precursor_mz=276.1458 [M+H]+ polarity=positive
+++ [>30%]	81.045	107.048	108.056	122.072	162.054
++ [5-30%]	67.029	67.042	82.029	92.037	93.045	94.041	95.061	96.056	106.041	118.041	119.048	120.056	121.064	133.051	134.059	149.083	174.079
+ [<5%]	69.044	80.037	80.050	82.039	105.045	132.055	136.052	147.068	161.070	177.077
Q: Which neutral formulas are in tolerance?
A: C13H17N5O2 (+1.1 ppm), C10H18FN5O3 (-3.1 ppm), C12H22ClN3O2 (-5.6 ppm), C12H21NO6 (+5.9 ppm), C11H16F3N5 (+10.0 ppm); 12 CHNOPSFCl formulas within 10 ppm
Q: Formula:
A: C13H17N5O2
Q: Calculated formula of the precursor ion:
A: C13H18N5O2+
Q: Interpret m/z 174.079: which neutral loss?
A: C5H10O2
Q: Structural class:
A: Organoheterocyclic compounds / Imidazopyrimidines
Q: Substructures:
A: imidazole; pyrimidine
Q: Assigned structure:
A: Cc1cn2c(nc3c2c(=O)n(CC(C)C)c(=O)n3C)[nH]1
Q: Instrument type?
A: Bruker timsTOF Pro 2
Q: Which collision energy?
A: 60 eV
Q: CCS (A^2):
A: 165.7
